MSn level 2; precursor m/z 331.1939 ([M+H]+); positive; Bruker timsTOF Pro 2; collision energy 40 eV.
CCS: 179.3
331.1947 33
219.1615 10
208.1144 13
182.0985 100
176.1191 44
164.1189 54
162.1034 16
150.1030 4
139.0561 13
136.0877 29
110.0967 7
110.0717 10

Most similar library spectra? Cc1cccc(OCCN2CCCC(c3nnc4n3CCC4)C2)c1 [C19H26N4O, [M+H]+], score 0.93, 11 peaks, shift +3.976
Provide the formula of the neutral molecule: C18H23FN4O
Suggested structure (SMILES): Fc1cccc(OCCN2CCCC(c3nnc4n3CCC4)C2)c1
